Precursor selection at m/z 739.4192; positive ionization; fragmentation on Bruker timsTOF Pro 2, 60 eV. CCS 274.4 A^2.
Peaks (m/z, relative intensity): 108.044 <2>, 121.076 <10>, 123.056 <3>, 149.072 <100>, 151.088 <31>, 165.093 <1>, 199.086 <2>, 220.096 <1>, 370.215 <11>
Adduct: [2M+H]+
Formula: C21H27N3O3
Smiles: CCOc1cc2c(cc1OCC)CN(C(=O)c1cn(C)nc1C1CC1)CC2
Name: 2-(3-cyclopropyl-1-methyl-1H-pyrazole-4-carbonyl)-6,7-diethoxy-1,2,3,4-tetrahydroisoquinoline
